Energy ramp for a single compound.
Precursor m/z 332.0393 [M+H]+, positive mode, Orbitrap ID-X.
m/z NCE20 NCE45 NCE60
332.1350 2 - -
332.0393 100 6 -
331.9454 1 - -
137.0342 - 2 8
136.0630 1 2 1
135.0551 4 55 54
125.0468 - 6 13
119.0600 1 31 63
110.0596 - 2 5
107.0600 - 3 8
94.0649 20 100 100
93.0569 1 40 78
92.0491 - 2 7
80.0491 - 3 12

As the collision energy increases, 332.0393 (C15H15BrN3O+) gives way to 94.0649 (C6H8N+) as the dominant ion.
Formula: C15H14BrN3O
Smiles: CC(=NNC(=O)c1ccc(C)nc1)c1ccc(Br)cc1
